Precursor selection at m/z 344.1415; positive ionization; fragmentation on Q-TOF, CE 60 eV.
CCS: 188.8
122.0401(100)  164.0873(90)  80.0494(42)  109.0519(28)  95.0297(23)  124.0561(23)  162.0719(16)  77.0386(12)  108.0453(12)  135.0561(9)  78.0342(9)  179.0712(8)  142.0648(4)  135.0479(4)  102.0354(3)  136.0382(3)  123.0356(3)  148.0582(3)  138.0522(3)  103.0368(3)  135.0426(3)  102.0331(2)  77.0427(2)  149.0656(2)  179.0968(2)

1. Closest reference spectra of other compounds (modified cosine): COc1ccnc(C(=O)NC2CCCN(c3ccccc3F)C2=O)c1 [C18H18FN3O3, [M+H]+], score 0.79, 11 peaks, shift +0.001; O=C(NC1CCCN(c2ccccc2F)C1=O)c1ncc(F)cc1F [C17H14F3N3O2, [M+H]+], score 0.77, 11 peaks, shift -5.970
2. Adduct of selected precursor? [M+H]+
3. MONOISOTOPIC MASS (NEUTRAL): 343.1332
4. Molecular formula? C18H18FN3O3
5. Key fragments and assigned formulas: 164.0873 C10H11FN+, 122.0401 C7H5FN+, 109.0519 C6H7NO+, 95.0297 C6H4F+, 80.0494 C5H6N+
6. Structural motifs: amide; lactam; benzene ring; pyridine; aryl fluoride
7. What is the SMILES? Cn1ccc(C(=O)NC2CCCN(c3ccccc3F)C2=O)cc1=O
